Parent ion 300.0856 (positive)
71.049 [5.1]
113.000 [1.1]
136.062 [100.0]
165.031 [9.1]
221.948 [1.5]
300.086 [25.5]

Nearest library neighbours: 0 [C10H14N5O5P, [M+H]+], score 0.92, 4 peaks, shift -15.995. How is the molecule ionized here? [M+H]+. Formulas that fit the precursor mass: C10H14N5O4P (-0.1 ppm), C11H13F4NO4 (+0.8 ppm), C11H22ClNO2S2 (+0.9 ppm), C10H18ClNO7 (+3.8 ppm); 21 CHNOPSFCl formulas within 5 ppm. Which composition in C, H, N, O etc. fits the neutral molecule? C10H14N5O4P. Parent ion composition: C10H15N5O4P+. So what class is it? Organoheterocyclic compounds > Imidazopyrimidines > Purines and purine derivatives. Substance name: Besifovir. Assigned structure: Nc1ncc2ncn(CC3(OCP(=O)(O)O)CC3)c2n1. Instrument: Orbitrap ID-X. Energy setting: NCE 20%.
